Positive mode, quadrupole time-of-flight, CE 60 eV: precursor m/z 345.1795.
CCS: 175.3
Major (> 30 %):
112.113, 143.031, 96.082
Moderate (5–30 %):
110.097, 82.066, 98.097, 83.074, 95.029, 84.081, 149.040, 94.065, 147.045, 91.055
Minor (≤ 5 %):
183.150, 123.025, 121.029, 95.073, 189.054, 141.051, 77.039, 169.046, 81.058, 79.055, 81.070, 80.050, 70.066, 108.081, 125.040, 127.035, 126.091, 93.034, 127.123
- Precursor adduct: [M+H]+
- Which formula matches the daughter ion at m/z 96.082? C6H10N+
- Which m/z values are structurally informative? 84.081 = tetrahydropyridinium (piperidine type)
- Formula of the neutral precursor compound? C17H23F3N2O2
- Calc. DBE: 6
- Functional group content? amide, tertiary amine, benzene ring, piperidine, trifluoromethyl
- What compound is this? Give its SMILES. CC(Oc1ccccc1C(F)(F)F)C(=O)NCC1CCN(C)CC1
- Name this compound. N-[(1-methylpiperidin-4-yl)methyl]-2-[2-(trifluoromethyl)phenoxy]propanamide
